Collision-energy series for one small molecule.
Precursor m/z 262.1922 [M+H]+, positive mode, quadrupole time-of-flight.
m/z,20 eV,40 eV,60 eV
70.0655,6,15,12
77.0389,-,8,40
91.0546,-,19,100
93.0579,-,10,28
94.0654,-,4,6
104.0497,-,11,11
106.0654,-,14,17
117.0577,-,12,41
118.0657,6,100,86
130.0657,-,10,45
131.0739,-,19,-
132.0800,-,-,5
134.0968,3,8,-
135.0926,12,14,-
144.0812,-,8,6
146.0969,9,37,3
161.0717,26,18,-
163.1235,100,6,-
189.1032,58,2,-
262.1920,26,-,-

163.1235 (C10H15N2+) is most intense at low collision energy but is overtaken by 91.0546 (C7H7+) at high collision energy.
- Assigned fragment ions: 189.1032 C11H13N2O+, 163.1235 C10H15N2+, 161.0717 C9H9N2O+, 146.0969 C10H12N+, 135.0926 C8H11N2+, 131.0739 C9H9N+, 130.0657 C9H8N+, 118.0657 C8H8N+
- Best-fit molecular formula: C15H23N3O
- Which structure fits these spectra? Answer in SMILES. CCC(C)NC(=O)N1CCC(Nc2ccccc2)C1
